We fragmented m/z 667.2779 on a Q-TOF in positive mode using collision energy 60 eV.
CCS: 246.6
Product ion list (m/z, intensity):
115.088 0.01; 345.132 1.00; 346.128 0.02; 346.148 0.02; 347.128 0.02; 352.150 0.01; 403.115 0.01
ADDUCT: [2M+Na]+
FORMULA: C15H19FN4O3
SMILES: CN1CCOC(CN(CC(N)=O)c2nc3cc(F)ccc3o2)C1
